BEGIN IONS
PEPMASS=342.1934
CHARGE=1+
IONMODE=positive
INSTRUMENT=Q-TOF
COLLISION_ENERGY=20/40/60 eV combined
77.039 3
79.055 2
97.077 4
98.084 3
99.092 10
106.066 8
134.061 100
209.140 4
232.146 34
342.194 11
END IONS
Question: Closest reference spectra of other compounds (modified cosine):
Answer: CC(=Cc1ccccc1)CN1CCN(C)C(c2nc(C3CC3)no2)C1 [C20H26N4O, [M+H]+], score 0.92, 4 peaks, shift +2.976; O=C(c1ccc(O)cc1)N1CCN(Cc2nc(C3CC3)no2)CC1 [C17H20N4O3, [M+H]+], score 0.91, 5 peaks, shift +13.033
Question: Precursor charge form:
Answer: [M+H]+
Question: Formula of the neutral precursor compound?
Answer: C18H23N5O2
Question: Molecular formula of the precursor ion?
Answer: C18H24N5O2+
Question: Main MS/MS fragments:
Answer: 232.146 C13H18N3O+; 209.140 C10H17N4O+; 134.061 C8H8NO+; 106.066 C7H8N+; 99.092 C5H11N2+; 98.084 C5H10N2+; 97.077 C5H9N2+
Question: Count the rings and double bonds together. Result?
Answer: 10
Question: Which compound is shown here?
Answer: 1-[3-(3-cyclopropyl-1,2,4-oxadiazol-5-yl)-4-methylpiperazin-1-yl]-2-(3-methylpyridin-4-yl)ethan-1-one
Question: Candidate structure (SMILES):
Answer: Cc1cnccc1CC(=O)N1CCN(C)C(c2nc(C3CC3)no2)C1
